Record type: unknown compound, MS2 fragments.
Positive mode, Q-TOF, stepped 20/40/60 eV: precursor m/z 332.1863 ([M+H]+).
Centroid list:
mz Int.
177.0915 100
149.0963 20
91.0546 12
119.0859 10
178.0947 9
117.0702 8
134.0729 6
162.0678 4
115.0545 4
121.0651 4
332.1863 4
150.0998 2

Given [M+H]+, one obtains M = 332.1863 - 1.0073 = 331.1790 Da.
Accurate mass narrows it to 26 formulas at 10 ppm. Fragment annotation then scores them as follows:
C12H25N7O2S -0.1 ppm, 91%
C19H25NO4 +2.0 ppm, 94%
C13H26N5O3P +5.1 ppm, 91%
Scoring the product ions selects C19H25NO4 (mass error +2.0 ppm, RDBE 8).
My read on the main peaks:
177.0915 C11H13O2+, loss of C8H13NO2
162.0678 C10H10O2+, loss of C9H16NO2
149.0963 C10H13O+, loss of C9H13NO3
134.0729 C9H10O+, loss of C10H16NO3
119.0859 C9H11+, loss of C10H15NO4
117.0702 C9H9+, loss of C10H17NO4
91.0546 C7H7+, loss of C12H19NO4; benzyl/tropylium
Fragment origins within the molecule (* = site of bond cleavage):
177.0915 *Cc1cc(OC)cc2c1OC(C)C2
162.0678 *c1cc(OC)cc2c1OC(C)C2
149.0963 *Cc1cc(*)cc2c1OC(C)C2
134.0729 *c1cc(*)c2c(c1)CC(C)O2
We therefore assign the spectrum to COCCN(Cc1ccco1)Cc1cc(OC)cc2c1OC(C)C2, a compound of formula C19H25NO4.
Any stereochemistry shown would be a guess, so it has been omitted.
